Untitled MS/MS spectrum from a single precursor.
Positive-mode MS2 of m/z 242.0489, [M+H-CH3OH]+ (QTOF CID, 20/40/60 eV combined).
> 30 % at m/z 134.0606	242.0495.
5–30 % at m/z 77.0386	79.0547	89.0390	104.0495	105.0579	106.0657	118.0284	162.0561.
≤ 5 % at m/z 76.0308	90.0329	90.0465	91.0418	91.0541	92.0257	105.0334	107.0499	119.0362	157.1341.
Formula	C11H15NO5S
Smiles	COC(=O)c1cc(CNS(C)(=O)=O)ccc1OC
